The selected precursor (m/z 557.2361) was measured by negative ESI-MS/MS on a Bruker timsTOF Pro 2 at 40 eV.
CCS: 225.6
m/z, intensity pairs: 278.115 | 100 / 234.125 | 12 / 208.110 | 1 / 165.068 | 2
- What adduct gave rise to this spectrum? [2M-H]-
- Give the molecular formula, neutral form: C13H17N3O4
- Main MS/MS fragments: 278.115 C13H16N3O4-; 234.125 C12H16N3O2-
- Structure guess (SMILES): CC(C)c1ncncc1C(=O)N1CCOC(C(=O)O)C1
